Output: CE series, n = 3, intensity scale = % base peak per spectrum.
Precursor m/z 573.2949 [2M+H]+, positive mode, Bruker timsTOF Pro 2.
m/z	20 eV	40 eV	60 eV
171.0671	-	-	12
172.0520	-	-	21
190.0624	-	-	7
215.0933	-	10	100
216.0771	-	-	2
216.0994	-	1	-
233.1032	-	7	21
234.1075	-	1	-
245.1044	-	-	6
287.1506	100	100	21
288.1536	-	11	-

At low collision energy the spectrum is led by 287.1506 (C15H19N4O2+); at high energy, 215.0933 (C11H11N4O+) takes over.
Question: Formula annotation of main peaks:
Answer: 287.1506 C15H19N4O2+, 233.1032 C11H13N4O2+, 215.0933 C11H11N4O+, 172.0520 C9H6N3O+, 171.0671 C9H7N4+
Question: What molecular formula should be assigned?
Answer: C15H18N4O2
Question: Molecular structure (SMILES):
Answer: CC1CCOCCN1C(=O)c1ncn(-c2ccccc2)n1
Question: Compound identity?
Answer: 5-methyl-4-(1-phenyl-1H-1,2,4-triazole-3-carbonyl)-1,4-oxazepane
